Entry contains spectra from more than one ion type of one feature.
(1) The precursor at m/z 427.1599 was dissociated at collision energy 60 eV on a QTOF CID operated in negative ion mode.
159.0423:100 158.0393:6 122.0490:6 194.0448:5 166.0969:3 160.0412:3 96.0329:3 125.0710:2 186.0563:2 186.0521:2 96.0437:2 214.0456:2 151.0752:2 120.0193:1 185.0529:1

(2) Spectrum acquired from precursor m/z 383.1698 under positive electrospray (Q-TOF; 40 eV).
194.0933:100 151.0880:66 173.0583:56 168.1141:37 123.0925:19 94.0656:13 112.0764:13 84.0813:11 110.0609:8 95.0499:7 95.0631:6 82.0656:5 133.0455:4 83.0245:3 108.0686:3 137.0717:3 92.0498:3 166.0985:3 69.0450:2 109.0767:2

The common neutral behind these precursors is 382.1617 from 427.1599 as [M+HCOO]-; 382.1625 from 383.1698 as [M+H]+.
- Formula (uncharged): C18H21F3N4O2
- Major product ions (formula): from the [M+H]+ precursor, 194.0933 C9H12N3O2+; 173.0583 C9H8F3+; 112.0764 C6H10NO+; 94.0656 C6H8N+; 84.0813 C5H10N+
- What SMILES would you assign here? Cc1noc(C2CCN(C(=O)NCc3ccc(C(F)(F)F)cc3C)CC2)n1
